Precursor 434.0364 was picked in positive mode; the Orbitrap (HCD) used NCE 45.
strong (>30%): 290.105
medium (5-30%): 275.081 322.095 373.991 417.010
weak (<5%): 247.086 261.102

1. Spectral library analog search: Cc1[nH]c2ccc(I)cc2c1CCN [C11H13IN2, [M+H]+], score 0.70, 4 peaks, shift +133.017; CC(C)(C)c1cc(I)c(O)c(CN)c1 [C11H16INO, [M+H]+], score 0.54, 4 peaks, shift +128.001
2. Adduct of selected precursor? [M+H]+
3. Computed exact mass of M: 433.0287
4. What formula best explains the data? C18H16IN3O2
5. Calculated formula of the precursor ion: C18H17IN3O2+
6. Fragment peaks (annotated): 417.010 C18H14IN2O2+; 373.991 C16H11IN2O+; 290.105 C18H14N2O2+; 275.081 C17H11N2O2+
7. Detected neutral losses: H3N (ammonia) to 417.010
8. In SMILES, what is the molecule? COc1cccc(Nc2c(C(N)=O)cnc3c(C)cc(I)cc23)c1
